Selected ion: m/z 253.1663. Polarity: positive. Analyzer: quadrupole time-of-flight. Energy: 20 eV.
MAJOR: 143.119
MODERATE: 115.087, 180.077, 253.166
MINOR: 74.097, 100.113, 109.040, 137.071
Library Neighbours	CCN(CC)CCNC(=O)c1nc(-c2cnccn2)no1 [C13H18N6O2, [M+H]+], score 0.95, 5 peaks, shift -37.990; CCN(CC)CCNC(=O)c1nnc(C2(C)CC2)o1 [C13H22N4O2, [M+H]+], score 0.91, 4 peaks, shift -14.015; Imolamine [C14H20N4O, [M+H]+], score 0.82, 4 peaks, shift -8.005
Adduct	[M+H]+
Neutral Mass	252.1586
Candidate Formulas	C12H20N4O2 (+1.6 ppm), C9H21FN4O3 (-3.0 ppm), C10H25N2O3P (-5.0 ppm), C11H24O6 (+6.9 ppm); 6 CHNOPSFCl formulas within 10 ppm
Formula	C12H20N4O2
Neutral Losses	C4H11N (diethylamine) to 180.077
Groups	amide; tertiary amine
Smiles	CCN(CC)CCNC(=O)c1nc(C2CC2)no1
